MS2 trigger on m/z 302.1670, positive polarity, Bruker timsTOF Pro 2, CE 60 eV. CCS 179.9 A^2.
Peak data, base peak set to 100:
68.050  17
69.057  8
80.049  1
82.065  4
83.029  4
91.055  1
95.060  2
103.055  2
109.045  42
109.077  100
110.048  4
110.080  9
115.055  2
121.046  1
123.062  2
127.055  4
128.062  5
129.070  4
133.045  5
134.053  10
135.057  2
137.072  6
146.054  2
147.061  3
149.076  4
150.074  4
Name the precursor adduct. [M+H]+. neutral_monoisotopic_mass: 301.1590. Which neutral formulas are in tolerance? C17H20FN3O (+2.3 ppm), C9H24FN5O3S (+4.4 ppm), C20H19N3 (+6.1 ppm); 20 CHNOPSFCl formulas within 10 ppm. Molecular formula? C17H20FN3O. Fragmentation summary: 137.072 C7H9N2O+, 134.053 C9H7F+, 109.077 C6H9N2+, 109.045 C7H6F+, 68.050 C4H6N+. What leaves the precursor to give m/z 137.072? C10H12FN. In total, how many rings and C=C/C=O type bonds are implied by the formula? 9. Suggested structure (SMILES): c12ccc(F)cc1CCN(C(=O)Cc1c(C)n[nH]c1C)C2C. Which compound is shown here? 2-(3,5-dimethyl-1H-pyrazol-4-yl)-1-(6-fluoro-1-methyl-1,2,3,4-tetrahydroisoquinolin-2-yl)ethan-1-one.
